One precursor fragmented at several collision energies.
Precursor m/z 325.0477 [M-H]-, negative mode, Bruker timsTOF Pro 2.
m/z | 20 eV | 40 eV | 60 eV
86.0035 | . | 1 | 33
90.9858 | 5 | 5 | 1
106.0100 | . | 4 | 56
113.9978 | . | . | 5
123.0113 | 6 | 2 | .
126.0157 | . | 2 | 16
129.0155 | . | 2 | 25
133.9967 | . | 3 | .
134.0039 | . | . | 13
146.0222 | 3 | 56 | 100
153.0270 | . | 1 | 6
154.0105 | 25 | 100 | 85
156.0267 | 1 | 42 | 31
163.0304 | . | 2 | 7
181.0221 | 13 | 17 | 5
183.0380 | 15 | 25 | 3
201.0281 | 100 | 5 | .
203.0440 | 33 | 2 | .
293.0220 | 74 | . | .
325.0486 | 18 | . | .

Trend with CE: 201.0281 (C8H4F3N2O-) dominant early, 146.0222 (C6H3F3N-) dominant late.
FORMULA	C11H13F3N2O4S
SMILES	COCCS(=O)(=O)NCC(=O)Nc1ccc(F)c(F)c1F
